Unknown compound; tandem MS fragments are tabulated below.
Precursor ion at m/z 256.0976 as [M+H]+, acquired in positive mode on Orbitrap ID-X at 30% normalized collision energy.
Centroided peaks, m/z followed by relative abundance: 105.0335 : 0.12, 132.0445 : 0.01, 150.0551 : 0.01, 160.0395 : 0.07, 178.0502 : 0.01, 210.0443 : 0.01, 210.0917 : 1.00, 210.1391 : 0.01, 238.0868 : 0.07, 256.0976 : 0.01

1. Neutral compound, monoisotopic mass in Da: 255.0895
2. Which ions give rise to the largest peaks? 238.0868 C15H12NO2+, 210.0917 C14H12NO+, 160.0395 C9H6NO2+, 105.0335 C7H5O+
3. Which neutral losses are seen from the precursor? H2O (water) to 238.0868; CH2O2 (formic acid (or H2O + CO)) to 210.0917
4. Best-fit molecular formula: C15H13NO3
5. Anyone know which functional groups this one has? carboxylic acid; ketone; aniline nitrogen; benzene ring
6. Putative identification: Amfenac
7. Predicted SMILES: O=C(c1ccccc1)c1cccc(CC(=O)O)c1N
